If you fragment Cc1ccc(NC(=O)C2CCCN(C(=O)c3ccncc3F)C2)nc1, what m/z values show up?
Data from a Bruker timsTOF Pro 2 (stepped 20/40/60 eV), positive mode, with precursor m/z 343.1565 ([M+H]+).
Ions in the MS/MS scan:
**TALL, over 30%** 109.0770 / 124.0203 / 343.1574
**MEDIUM, 5 to 30%** 92.0503 / 96.0253 / 121.0771 / 149.0719 / 207.0938 / 235.0882
**SHORT, up to 5%** 76.0186 / 94.0660
